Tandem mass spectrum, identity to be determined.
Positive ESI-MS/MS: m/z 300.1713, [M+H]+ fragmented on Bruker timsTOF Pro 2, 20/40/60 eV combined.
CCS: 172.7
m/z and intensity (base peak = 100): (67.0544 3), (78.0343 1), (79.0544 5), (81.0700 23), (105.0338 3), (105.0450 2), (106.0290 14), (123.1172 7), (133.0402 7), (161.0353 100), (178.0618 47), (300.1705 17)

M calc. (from [M+H]+): 300.1713 - 1.0073 = 299.1640 Da
There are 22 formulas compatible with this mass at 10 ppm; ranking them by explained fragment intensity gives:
C17H21N3O2 +2.2 ppm, 100%
C10H21N9S -0.1 ppm, 89%
C9H23ClFN7O +1.2 ppm, 69%
C10H18FN9O +7.3 ppm, 31%
Fragment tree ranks C17H21N3O2 first (+2.2 ppm, RDBE 9).
Top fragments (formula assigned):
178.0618 C8H8N3O2+, loss of C9H14
161.0353 C8H5N2O2+, loss of C9H17N
133.0402 C7H5N2O+, loss of C10H17NO
123.1172 C9H15+, loss of C8H7N3O2
105.0338 C7H5O+, loss of C10H17N3O
81.0700 C6H9+, loss of C11H13N3O2
79.0544 C6H7+, loss of C11H15N3O2
67.0544 C5H7+, loss of C12H15N3O2
Candidate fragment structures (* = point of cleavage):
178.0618 *NC(=O)c1n[nH]c2ccc(O)cc12
161.0353 *C(=O)c1n[nH]c2ccc(O)cc12
133.0402 *c1n[nH]c2ccc(O)cc12
123.1172 *C1C2CCCC1CCC2
Our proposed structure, O=C(NC1C2CCCC1CCC2)c1n[nH]c2ccc(O)cc12, matches the formula C17H21N3O2.
